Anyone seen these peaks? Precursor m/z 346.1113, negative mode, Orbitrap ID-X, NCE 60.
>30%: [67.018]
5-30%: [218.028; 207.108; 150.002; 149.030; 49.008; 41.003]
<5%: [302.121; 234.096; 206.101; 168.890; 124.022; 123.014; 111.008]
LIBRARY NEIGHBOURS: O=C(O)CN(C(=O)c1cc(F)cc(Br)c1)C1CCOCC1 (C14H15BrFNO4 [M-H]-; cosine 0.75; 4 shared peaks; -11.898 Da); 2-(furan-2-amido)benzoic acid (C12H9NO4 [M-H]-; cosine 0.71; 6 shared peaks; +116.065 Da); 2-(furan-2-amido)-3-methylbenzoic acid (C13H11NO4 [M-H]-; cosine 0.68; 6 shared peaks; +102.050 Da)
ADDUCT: [M-H]-
CANDIDATE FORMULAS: C13H22ClN5O2S (+0.9 ppm), C18H21NO4S (-1.6 ppm), C13H21F4NO3S (+2.2 ppm), C8H23Cl2N9S (+3.3 ppm), C11H21N7O2S2 (-3.6 ppm); 39 CHNOPSFCl formulas within 5 ppm
FORMULA: C18H21NO4S
SMILES: CC(C)(C)C1CCc2c(sc(NC(=O)c3ccco3)c2C(=O)O)C1
NAME: CaCCinh-A01
